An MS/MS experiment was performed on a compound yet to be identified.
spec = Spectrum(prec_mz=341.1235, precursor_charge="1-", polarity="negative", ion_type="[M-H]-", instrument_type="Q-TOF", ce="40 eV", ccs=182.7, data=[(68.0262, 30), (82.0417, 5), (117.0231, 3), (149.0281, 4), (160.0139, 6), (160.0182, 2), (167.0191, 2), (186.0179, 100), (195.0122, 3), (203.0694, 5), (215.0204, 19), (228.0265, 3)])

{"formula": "C15H17F3N4O2", "smiles": "CC(C)Oc1ccc(CNC(=O)Cn2cncn2)c(C(F)(F)F)c1"}
